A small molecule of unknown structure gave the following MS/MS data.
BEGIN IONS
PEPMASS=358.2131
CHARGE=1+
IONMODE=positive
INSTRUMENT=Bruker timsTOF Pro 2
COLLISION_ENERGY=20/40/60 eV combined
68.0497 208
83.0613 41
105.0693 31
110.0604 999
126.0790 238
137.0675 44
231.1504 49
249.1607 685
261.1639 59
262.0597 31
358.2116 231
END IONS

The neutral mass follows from [M+H]+ as 358.2131 - 1.0073 = 357.2058 Da.
Note: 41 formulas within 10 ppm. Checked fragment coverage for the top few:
C13H27N9OS -0.3 ppm, 97%
C20H27N3O3 +1.6 ppm, 94%
C13H24FN9O2 +5.9 ppm, 97%
C15H25F2N7O -8.5 ppm, 97%
Fragments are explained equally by C20H27N3O3 and C13H27N9OS; identified formula C20H27N3O3 (+1.6 ppm, RDBE 9).
Subformula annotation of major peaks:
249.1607 C14H21N2O2+, loss of C6H7NO
231.1504 C14H19N2O+, loss of C6H9NO2
126.0790 C6H10N2O+, loss of C14H18NO2
110.0604 C6H8NO+, loss of C14H20N2O2
105.0693 C8H9+, loss of C12H19N3O3
83.0613 C4H7N2+, loss of C16H21NO3
68.0497 C4H6N+, loss of C16H22N2O3
Substructures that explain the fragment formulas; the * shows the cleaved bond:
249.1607 *N1CCN(C(=O)COc2cccc(C)c2C)CC1
110.0604 *Cc1c(C)noc1C
105.0693 *c1cccc(C)c1C
83.0613 *N1CCN(*)CC1
Match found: C20H27N3O3 / Cc1cccc(OCC(=O)N2CCN(Cc3c(C)noc3C)CC2)c1C
